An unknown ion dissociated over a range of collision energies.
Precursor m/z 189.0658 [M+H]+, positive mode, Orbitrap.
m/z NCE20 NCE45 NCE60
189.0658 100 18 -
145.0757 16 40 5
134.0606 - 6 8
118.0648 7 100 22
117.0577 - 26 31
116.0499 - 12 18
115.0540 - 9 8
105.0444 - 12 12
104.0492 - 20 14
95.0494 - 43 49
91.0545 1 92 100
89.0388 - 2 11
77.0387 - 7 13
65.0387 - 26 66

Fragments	145.0757 C9H9N2+; 95.0494 C6H7O+; 89.0388 C7H5+; 77.0387 C6H5+
Formula	C10H8N2O2
Smiles	O=C(O)c1ccc(-n2cccn2)cc1
Name	4-(1H-Pyrazol-1-yl)benzoic acid
